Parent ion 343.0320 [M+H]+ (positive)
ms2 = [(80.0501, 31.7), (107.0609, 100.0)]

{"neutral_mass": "342.0241", "candidate_formulas": "C14H12ClFN2O3S (+1.8 ppm), C8H7F4N6O3P (-1.8 ppm), C16H10ClF3O3 (-6.8 ppm); 140 CHNOPSFCl formulas within 10 ppm", "formula": "C14H12ClFN2O3S", "fragments": "107.0609 C6H7N2+", "groups": "amide, aniline nitrogen, sulfonamide, benzene ring, aryl fluoride, aryl chloride", "smiles": "CC(=O)Nc1ccc(NS(=O)(=O)c2ccc(F)c(Cl)c2)cc1", "instrument": "Bruker timsTOF Pro 2", "collision_energy": "60 eV", "ccs": "182.3"}
